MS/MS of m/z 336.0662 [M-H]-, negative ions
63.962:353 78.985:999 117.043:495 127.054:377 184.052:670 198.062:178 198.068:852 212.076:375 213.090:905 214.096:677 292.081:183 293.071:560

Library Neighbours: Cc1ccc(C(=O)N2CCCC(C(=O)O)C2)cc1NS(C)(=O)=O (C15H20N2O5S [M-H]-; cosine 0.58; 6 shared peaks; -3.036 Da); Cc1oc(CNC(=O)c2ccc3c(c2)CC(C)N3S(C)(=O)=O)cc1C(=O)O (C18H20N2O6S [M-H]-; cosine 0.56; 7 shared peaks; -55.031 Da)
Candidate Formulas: C14H15N3O5S (+0.7 ppm), C9H10F3N7O4 (-3.4 ppm), C7H18ClF2N7S2 (+3.9 ppm); 93 CHNOPSFCl formulas within 10 ppm
Formula: C14H15N3O5S
Smiles: c1ccc2c(C(=O)N3CCCC3C(=O)O)nc(S(C)(=O)=O)n2c1
Instrument: Bruker timsTOF Pro 2
Collision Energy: 40 eV
Ccs: 180.9
